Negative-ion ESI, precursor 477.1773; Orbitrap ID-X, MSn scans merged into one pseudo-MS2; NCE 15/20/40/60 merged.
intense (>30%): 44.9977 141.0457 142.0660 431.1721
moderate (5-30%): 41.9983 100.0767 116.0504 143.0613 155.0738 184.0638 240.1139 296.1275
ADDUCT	[M+HCOO]-
FORMULA	C24H24N4O4
FRAGMENTS	431.1721 C24H23N4O4-; 240.1139 C14H14N3O-; 184.0638 C11H8N2O-; 142.0660 C10H8N-; 141.0457 C9H5N2-; 116.0504 C8H6N-; 44.9977 CHO2-; 41.9983 CNO-
DIAGNOSTIC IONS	41.9983 = cyanate
SMILES	CC(C)Cc1nnc(-c2cc3ccccc3n2CC(=O)NCc2ccc3c(c2)OCO3)o1
